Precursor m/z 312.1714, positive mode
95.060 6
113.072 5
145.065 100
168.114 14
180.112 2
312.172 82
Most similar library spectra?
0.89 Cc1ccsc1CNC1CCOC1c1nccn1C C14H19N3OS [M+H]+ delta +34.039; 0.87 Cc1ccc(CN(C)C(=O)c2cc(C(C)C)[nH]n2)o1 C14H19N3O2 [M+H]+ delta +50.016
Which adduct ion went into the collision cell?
[M+H]+
Elemental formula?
C18H21N3O2
Q: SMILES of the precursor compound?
Cc1oc2ccccc2c1CNC1CCOC1c1ccnn1C
Instrument:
Bruker timsTOF Pro 2
CE:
20 eV
CCS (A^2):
163.4
